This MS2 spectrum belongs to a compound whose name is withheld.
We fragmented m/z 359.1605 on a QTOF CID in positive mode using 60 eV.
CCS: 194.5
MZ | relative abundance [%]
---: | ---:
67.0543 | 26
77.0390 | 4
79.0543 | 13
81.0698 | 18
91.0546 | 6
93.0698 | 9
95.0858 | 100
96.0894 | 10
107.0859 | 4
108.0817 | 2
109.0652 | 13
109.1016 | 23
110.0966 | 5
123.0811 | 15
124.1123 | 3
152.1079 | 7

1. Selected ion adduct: [M+H]+
2. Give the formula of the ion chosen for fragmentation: C19H23N2O5+
3. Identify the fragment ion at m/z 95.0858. C7H11+
4. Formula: C19H22N2O5
5. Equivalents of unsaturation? 10
6. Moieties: ester, amide, imide, methoxy, benzene ring
7. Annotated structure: COC(=O)c1ccc(NC(=O)CN2C(=O)CC3(CCCCC3)C2=O)cc1
